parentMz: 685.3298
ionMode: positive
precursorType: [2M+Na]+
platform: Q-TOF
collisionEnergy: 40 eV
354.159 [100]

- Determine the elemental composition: C18H22FN3O2
